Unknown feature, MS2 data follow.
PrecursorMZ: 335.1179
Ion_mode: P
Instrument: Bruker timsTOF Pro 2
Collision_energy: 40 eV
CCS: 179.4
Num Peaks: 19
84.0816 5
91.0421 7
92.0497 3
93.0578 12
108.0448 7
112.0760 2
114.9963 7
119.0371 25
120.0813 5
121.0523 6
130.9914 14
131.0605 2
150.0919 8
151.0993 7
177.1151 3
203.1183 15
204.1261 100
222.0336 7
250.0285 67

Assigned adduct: [M+H]+. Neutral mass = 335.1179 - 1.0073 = 334.1106 Da.
A 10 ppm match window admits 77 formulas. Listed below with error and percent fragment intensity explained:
C15H18N4O3S +2.0 ppm, 100%
C13H20FN2O5P +3.7 ppm, 100%
C10H19ClN8OS +4.5 ppm, 100%
Tie-break: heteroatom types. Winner C15H18N4O3S (+2.0 ppm, RDBE 9); runner-up C13H20FN2O5P needs more element kinds.
Going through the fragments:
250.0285 C10H8N3O3S+, loss of piperidine (C5H11N)
222.0336 C9H8N3O2S+, loss of C6H11NO
204.1261 C12H16N2O+, loss of C3H3N2O2S
203.1183 C12H15N2O+, loss of C3H4N2O2S
130.9914 C3H3N2O2S+, loss of C12H16N2O
120.0813 C8H10N+, loss of C7H9N3O3S
114.9963 C3H3N2OS+, loss of C12H16N2O2
93.0578 C6H7N+, loss of C9H12N3O3S
91.0421 C6H5N+, loss of C9H14N3O3S
Annotation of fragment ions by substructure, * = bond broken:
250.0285 *C(=O)c1cccc(NS(=O)(=O)c2cn[nH]c2)c1
222.0336 *c1cccc(NS(=O)(=O)c2cn[nH]c2)c1
204.1261 *Nc1cccc(C(=O)N2CCCCC2)c1
203.1183 *Nc1cccc(C(=O)N2CCCCC2)c1
Verdict: C1CCCCN1C(=O)c1cccc(NS(=O)(=O)c2cn[nH]c2)c1 (formula C15H18N4O3S).
